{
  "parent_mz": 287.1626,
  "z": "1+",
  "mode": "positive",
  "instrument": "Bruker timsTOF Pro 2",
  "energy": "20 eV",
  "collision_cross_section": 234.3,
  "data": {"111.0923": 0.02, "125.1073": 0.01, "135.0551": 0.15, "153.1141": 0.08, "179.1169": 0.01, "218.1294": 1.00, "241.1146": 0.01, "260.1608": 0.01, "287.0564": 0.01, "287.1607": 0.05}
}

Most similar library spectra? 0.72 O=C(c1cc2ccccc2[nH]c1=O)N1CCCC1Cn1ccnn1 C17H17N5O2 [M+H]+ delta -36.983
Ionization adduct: [M+H]+
Best-fit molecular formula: C14H18N6O
Annotate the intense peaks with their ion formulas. 218.1294 C12H16N3O+; 153.1141 C7H13N4+; 135.0551 C7H7N2O+
Seeing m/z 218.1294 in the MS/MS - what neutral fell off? C2H3N3
Resolved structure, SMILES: O=C(c1c[nH]nc1C1CC1)N1CCCC1Cn1ccnn1
